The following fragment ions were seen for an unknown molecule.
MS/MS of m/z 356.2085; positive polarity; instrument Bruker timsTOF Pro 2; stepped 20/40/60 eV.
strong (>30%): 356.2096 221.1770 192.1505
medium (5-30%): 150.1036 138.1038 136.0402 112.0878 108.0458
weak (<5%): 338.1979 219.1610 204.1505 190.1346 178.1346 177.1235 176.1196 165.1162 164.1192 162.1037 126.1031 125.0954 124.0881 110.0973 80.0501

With [M+H]+ as the ion type, we get M = 356.2085 - 1.0073 = 355.2012.
33 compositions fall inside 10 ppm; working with C19H25N5O2 (+1.1 ppm; RDBE 10).
Can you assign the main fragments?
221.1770 C12H21N4+, loss of C7H5NO2
204.1505 C12H18N3+, loss of C7H8N2O2
192.1505 C11H18N3+, loss of C8H8N2O2
150.1036 C8H12N3+, loss of C11H14N2O2
138.1038 C7H12N3+, loss of C12H14N2O2
136.0402 C7H6NO2+, loss of C12H20N4
112.0878 C5H10N3+, loss of C14H16N2O2
110.0973 C7H12N+, loss of C12H14N4O2
108.0458 C6H6NO+, loss of C13H20N4O
Proposed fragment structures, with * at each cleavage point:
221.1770 *N1CC(c2nc(C(C)C)n[nH]2)C(C2CC2)C1
204.1505 *CC(c1nc(C(C)C)n[nH]1)C(C*)C1CC1
138.1038 *CC(*)c1nc(C(C)C)n[nH]1
136.0402 *C(=O)Cc1ccc(=O)[nH]c1
With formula C19H25N5O2, the structure that explains the spectrum is CC(C)c1n[nH]c(C2CN(C(=O)Cc3ccc(=O)[nH]c3)CC2C2CC2)n1.
